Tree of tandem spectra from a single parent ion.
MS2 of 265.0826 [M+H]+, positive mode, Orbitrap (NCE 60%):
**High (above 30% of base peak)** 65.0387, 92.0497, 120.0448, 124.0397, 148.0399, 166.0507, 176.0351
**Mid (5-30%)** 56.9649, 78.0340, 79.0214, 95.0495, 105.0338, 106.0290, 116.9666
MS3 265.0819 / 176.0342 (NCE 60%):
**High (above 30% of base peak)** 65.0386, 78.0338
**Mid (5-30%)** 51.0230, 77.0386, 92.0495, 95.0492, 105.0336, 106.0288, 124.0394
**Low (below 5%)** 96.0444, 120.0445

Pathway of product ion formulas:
C12H13N2O5+, minus C3H7NO2 gives C9H6NO3+
{"formula": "C12H12N2O5", "smiles": "N(CCC(=O)O)C(=O)c1ccc2c(c1)OCC(=O)N2"}
